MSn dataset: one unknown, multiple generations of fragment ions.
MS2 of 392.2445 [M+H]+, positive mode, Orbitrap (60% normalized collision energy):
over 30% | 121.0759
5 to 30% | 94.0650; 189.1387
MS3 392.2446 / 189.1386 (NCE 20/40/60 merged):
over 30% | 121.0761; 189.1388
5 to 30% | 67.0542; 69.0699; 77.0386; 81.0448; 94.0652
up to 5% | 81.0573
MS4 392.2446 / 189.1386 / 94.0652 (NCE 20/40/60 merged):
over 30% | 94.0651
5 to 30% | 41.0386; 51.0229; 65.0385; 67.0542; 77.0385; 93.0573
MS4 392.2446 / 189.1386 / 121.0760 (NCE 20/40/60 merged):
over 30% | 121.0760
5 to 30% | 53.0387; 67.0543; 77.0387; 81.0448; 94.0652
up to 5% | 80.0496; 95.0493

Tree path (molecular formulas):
C23H30N5O+, minus C11H13N3O gives C12H17N2+, minus C6H9N gives C6H8N+
C23H30N5O+, minus C11H13N3O gives C12H17N2+, minus C5H8 gives C7H9N2+
Question: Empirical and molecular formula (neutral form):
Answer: C23H29N5O
Question: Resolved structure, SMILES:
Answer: CC(C)(C#N)c1ccc(NC(=O)NC2CCCc3cn(C4CCCC4)nc32)cc1
